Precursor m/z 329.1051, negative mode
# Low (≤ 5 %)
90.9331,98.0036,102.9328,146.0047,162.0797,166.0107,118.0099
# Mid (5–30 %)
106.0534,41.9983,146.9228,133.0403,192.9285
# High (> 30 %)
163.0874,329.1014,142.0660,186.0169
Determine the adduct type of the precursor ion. [M-H]-
Possible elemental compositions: C12H20F2O8 (-0.8 ppm), C9H23N4O5PS (-0.9 ppm), C10H23ClN4O4S (-1.4 ppm), C11H15F5N4O2 (+2.6 ppm), C18H19ClN2O2 (-3.4 ppm); 36 CHNOPSFCl formulas within 5 ppm
Candidate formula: C18H19ClN2O2
2D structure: CCC(=O)Nc1ccc(NC(=O)CCc2ccccc2Cl)cc1
What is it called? 3-(2-chlorophenyl)-N-[4-(propionylamino)phenyl]propanamide
Instrument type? Orbitrap ID-X, MSn scans merged into one pseudo-MS2
Energy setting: stepped or merged NCE 20/40/45/60
